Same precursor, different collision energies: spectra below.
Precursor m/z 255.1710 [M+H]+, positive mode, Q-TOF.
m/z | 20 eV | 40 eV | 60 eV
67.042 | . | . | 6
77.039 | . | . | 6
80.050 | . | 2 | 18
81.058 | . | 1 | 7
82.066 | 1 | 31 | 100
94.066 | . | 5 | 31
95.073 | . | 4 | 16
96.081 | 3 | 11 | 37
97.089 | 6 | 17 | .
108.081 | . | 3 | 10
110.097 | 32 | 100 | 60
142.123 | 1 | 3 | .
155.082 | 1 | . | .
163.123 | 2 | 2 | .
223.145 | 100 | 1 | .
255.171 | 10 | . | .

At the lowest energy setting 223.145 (C12H19N2O2+) is the base peak; at the highest, 82.066 (C5H8N+) is.
Fragment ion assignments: 223.145 C12H19N2O2+, 110.097 C7H12N+, 108.081 C7H10N+, 97.089 C6H11N+, 96.081 C6H10N+, 95.073 C6H9N+, 94.066 C6H8N+, 82.066 C5H8N+
Formula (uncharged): C13H22N2O3
What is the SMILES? COCc1cc(CN2CCCC(C)(OC)C2)no1
Name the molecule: 3-methoxy-1-{[5-(methoxymethyl)-1,2-oxazol-3-yl]methyl}-3-methylpiperidine
